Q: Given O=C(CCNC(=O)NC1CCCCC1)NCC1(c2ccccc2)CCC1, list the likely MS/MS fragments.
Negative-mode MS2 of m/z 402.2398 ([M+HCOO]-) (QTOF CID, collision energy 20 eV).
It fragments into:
strong (>30%): 214.1232 [C14H16NO-] 231.1504 [C14H19N2O-] 356.2339 [C21H30N3O2-]
medium (5-30%): 402.2385
weak (<5%): 141.1052
Collision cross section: 200.9
